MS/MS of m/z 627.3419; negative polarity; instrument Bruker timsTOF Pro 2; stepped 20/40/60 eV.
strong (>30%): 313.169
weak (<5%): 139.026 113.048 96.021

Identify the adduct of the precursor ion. [2M-H]-. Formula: C17H22N4O2. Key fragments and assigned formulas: 313.169 C17H21N4O2-, 139.026 C4H3N4O2-. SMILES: C(=O)(NCc1n[nH]c(=O)[nH]1)C1(c2ccccc2C)CCCCC1.
